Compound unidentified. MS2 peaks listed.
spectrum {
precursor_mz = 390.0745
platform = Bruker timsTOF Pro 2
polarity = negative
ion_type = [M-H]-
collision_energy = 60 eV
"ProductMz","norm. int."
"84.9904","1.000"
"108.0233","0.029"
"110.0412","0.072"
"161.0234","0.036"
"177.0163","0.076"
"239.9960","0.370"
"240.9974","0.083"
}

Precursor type [M-H]-; M(neutral) = 390.0745 + 1.0073 = 391.0818 Da.
Got 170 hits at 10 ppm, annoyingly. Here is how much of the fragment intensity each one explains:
C16H20F2NO4PS -0.2 ppm, 100%
C13H10F5N7O2 +0.4 ppm, 95%
C15H16F3N3O4S +1.1 ppm, 100%
Parsimony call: C15H16F3N3O4S (+1.1 ppm, RDBE 8) beats C16H20F2NO4PS, which covers the fragments equally but needs more heteroatom kinds.
Assigned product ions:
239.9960 C7H5F3NO3S-, loss of C8H10N2O
84.9904 CF3O-, loss of C14H15N3O3S
Substructures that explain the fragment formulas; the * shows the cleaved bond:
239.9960 *NS(=O)(=O)c1ccc(OC(F)(F)F)cc1
84.9904 *OC(F)(F)F
Answer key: 1-methyl-N-{2-[4-(trifluoromethoxy)benzenesulfonamido]ethyl}-1H-pyrrole-2-carboxamide (C15H16F3N3O4S); SMILES Cn1cccc1C(=O)NCCNS(=O)(=O)c1ccc(OC(F)(F)F)cc1
